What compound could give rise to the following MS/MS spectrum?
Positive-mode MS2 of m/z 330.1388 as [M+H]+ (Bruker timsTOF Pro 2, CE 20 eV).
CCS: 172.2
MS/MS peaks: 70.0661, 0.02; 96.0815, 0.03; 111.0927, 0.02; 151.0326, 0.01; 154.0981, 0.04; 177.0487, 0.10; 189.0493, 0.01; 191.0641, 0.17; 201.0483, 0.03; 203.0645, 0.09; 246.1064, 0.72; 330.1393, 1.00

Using [M+H]+, the arithmetic 330.1388 - 1.0073 gives 329.1315 Da for M.
Accurate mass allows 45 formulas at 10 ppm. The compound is C16H19N5OS (+1.5 ppm, 10 rings plus double bonds).
Assign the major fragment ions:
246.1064 C13H16N3S+, loss of C3H4N2O
203.0645 C11H11N2S+, loss of C5H9N3O
201.0483 C11H9N2S+, loss of C5H11N3O
191.0641 C10H11N2S+, loss of C6H9N3O
177.0487 C9H9N2S+, loss of C7H11N3O
154.0981 C7H12N3O+, loss of C9H8N2S
96.0815 C6H10N+, loss of C10H10N4OS
It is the C16H19N5OS compound drawn as Cc1nc(CN2CCCN(c3nc4ccccc4s3)CC2)no1.
